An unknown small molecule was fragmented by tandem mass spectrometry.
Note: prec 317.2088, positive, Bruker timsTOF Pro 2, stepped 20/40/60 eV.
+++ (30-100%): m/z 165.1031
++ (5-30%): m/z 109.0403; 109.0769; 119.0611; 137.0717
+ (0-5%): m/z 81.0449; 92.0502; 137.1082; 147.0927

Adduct [M+H]+ -> M = 317.2088 - 1.0073 = 316.2015 Da
Q: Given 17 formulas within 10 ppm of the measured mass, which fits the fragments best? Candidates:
C16H24N6O +1.2 ppm, 98%
C13H25FN6O2 -2.5 ppm, 92%
C14H29N4O2P -4.1 ppm, 92%
C13H28N6OS -9.5 ppm, 92%
C16H29FN2OS +9.7 ppm, 92%
With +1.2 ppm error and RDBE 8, C16H24N6O fits the fragments better than the alternatives.
Here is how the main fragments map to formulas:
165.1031 C9H13N2O+, loss of C7H12N4
137.1082 C8H13N2+, loss of C8H12N4O
137.0717 C7H9N2O+, loss of C9H16N4
119.0611 C7H7N2+, loss of C9H18N4O
109.0769 C6H9N2+, loss of C10H16N4O
Bond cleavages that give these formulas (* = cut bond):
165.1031 *C(=O)c1cn(CC)nc1C(C)C
137.1082 *c1cn(CC)nc1C(C)C
137.0717 *C(=O)c1cn(*)nc1C(C)C
109.0769 *c1cn(*)nc1C(C)C
Spectrum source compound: CCn1cc(C(=O)N2CCCC(n3cncn3)C2)c(C(C)C)n1, C16H24N6O.
